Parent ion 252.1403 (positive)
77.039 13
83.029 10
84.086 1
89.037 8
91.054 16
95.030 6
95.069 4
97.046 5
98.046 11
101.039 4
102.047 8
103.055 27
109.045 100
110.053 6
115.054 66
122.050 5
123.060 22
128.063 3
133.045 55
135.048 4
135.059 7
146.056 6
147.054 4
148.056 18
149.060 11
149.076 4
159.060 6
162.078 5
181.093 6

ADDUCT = [M+H-CH3OH]+
CANDIDATE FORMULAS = C15H22FNO3 (+3.1 ppm), C10H23ClFN5O (+6.1 ppm), C8H25N7S2 (-7.2 ppm), C10H20F3N5O (-9.7 ppm); 17 CHNOPSFCl formulas within 10 ppm
FORMULA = C15H22FNO3
SMILES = COC(CN1CCOC(c2ccc(F)c(C)c2)C1)OC
INSTRUMENT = Bruker timsTOF Pro 2
COLLISION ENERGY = 60 eV
